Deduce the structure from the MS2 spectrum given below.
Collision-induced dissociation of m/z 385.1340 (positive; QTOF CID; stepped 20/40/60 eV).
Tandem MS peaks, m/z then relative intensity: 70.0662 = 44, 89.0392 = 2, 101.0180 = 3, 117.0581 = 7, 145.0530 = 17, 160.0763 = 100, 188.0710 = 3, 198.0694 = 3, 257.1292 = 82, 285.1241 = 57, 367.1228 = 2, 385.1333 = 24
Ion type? [M+H]+. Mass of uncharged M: 384.1256. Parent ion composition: C19H21N4O3S+. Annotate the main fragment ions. 285.1241 C16H17N2O3+, 257.1292 C15H17N2O2+, 160.0763 C10H10NO+. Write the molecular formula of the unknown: C19H20N4O3S. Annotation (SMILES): COc1ccc2[nH]cc(CC(=O)N3CCCC3C(=O)Nc3nccs3)c2c1. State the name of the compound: 1-[2-(5-methoxy-1H-indol-3-yl)acetyl]-N-(1,3-thiazol-2-yl)pyrrolidine-2-carboxamide.
